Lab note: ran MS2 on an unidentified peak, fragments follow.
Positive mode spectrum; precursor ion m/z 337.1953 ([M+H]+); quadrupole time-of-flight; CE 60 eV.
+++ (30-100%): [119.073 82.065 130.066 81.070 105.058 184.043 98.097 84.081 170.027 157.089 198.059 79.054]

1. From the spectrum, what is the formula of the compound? C18H28N2O2S
2. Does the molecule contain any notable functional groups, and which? tertiary amine, aniline nitrogen, benzene ring, pyrrolidine
3. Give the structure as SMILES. CCS(=O)(=O)c1ccc(N2CCC3CCC(C2)N3C(C)C)cc1
